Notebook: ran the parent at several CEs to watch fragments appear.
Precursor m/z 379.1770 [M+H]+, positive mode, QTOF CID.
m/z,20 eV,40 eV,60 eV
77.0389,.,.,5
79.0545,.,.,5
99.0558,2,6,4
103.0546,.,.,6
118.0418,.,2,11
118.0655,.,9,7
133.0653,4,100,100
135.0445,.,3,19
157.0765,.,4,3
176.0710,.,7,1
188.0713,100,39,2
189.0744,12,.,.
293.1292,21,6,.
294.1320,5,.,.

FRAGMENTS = 293.1292 C18H17N2O2+, 188.0713 C11H10NO2+
FORMULA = C21H22N4O3
SMILES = COc1ccc(-c2cnc(CNc3ccccc3CN3CCNC3=O)o2)cc1
